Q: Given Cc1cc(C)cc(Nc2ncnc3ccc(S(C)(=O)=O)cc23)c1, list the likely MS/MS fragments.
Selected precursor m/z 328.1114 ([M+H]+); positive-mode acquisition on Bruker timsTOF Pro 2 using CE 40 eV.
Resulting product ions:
249.127:100[C16H15N3+] 328.112:20[C17H18N3O2S+] 248.119:18[C16H14N3+] 234.104:10[C15H12N3+] 233.103:4 222.115:4 221.108:3
